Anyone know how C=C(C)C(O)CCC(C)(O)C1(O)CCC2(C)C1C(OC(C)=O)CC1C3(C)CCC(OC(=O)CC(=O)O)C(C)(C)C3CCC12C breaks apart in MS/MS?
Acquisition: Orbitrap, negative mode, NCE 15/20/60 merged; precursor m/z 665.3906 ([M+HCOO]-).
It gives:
59.0135 100 C2H3O2-
95.0497 10 C6H7O-
97.0656 30 C6H9O-
125.0605 31 C7H9O2-
141.0918 45 C8H13O2-
329.2462 26 C22H33O2-
331.2625 28 C22H35O2-
347.2572 47 C22H35O3-
369.2767 12 C25H37O2-
373.2729 55 C24H37O3-
457.3305 32 C29H45O4-
491.3726 88 C30H51O5-
533.3833 24 C32H53O6-
575.3942 44 C34H55O7-
